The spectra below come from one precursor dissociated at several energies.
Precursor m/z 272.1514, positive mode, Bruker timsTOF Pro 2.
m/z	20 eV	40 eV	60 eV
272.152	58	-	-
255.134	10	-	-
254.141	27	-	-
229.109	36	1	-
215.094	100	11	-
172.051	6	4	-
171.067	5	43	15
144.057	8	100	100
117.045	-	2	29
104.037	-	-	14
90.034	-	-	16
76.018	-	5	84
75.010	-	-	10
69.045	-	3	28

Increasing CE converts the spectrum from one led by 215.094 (C11H11N4O+) to one led by 144.057 (C8H6N3+).
1. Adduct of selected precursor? [M+H]+
2. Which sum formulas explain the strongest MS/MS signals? 254.141 C14H16N5+, 229.109 C12H13N4O+, 215.094 C11H11N4O+, 171.067 C9H7N4+, 144.057 C8H6N3+, 117.045 C7H5N2+, 104.037 C6H4N2+, 90.034 C6H4N+
3. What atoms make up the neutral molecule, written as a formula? C14H17N5O
4. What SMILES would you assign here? n1cccn1-c1ccnc(C(=O)N2CCNCC2C)c1
